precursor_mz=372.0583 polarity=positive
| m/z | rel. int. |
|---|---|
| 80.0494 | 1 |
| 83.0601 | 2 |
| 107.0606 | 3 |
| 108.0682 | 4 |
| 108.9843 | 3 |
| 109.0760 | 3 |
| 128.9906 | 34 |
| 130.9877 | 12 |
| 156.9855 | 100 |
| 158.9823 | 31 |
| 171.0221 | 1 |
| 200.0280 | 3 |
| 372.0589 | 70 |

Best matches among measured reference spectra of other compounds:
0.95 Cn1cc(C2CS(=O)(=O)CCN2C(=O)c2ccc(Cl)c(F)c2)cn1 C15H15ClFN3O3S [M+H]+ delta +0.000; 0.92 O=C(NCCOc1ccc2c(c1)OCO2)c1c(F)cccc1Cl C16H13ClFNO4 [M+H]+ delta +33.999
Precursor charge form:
[M+H]+
Which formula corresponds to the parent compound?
C15H15ClFN3O3S
Fragment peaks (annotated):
128.9906 C6H3ClF+, 109.0760 C6H9N2+, 108.0682 C6H8N2+
What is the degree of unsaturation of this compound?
9
What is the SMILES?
Cn1cc(C2CS(=O)(=O)CCN2C(=O)c2ccc(F)c(Cl)c2)cn1
Which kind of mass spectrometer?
Bruker timsTOF Pro 2
CE:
stepped 20/40/60 eV
Collision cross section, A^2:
188.6
